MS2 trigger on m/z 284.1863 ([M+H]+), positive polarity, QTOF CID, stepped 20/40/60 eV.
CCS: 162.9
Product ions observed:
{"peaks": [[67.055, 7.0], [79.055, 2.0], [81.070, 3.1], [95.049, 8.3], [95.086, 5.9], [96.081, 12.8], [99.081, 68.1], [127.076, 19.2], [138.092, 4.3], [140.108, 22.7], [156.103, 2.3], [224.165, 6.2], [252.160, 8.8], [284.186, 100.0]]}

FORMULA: C15H25NO4
SMILES: COCC1(C(=O)N2CCCC(CCC(=O)O)C2)CCC1
NAME: 3-{1-[1-(methoxymethyl)cyclobutanecarbonyl]piperidin-3-yl}propanoic acid
